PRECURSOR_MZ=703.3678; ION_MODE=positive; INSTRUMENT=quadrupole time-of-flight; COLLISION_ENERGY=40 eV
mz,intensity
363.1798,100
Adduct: [2M+Na]+
Formula: C19H24N4O2
